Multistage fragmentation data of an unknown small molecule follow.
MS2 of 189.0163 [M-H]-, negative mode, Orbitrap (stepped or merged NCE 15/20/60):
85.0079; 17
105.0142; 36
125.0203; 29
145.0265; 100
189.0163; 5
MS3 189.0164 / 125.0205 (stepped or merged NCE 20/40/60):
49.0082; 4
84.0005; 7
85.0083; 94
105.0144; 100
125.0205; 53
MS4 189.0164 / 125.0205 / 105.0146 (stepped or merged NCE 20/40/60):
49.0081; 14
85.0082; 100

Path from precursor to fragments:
C8H4F3O2-, minus CHFO2 gives C7H3F2-, minus FH gives C7H2F-
FORMULA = C8H5F3O2
SMILES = O=C(O)c1ccc(C(F)F)cc1F
